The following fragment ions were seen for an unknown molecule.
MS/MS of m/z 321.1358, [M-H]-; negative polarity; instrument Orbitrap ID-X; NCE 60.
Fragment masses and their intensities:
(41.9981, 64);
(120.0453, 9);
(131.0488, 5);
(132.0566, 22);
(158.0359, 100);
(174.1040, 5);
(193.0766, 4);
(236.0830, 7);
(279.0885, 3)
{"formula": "C18H18N4O2", "name": "Takinib", "smiles": "CCCn1c(NC(=O)c2cccc(C(N)=O)c2)nc2ccccc21"}
